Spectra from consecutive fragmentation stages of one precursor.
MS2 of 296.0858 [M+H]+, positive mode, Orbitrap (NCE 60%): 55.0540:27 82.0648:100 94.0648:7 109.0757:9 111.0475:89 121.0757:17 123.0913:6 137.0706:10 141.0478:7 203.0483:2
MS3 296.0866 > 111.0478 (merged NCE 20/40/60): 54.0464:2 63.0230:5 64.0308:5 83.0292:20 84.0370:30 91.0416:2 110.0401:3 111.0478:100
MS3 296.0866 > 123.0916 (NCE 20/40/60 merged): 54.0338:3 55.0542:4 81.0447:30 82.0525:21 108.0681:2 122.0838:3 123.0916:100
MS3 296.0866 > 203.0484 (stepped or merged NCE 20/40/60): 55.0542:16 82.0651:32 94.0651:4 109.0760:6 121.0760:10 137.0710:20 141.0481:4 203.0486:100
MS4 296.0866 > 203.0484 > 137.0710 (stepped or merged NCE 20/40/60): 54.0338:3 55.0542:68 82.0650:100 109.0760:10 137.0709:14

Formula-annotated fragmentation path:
C13H15FN3O2S+ -(C6H4FNO2S)-> C7H11N2+
FORMULA	C13H14FN3O2S
SMILES	O=S(=O)(Nc1ccc(F)cc1)c1cn2c(n1)CCCC2
